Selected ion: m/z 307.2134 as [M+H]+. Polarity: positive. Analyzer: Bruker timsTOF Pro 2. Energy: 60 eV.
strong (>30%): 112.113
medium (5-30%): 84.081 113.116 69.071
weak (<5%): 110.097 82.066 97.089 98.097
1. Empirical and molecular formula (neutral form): C16H26N4O2
2. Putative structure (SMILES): O=C(c1cnn(CCN2CCCCC2)c1)N1CCCC(O)C1
